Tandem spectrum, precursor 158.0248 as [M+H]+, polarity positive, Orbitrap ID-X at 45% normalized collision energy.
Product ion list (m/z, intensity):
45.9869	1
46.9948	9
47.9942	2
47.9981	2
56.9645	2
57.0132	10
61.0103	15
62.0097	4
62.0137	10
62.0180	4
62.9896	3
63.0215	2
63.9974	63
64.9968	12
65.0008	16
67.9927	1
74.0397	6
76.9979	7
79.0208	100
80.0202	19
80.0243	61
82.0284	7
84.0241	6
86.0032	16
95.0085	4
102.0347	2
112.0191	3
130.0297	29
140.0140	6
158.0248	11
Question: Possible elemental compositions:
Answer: C6H4FNO3 (0.0 ppm), C3H9Cl2N3 (+1.1 ppm), C4H6F3NS (+1.4 ppm)
Question: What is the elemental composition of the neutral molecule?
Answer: C6H4FNO3
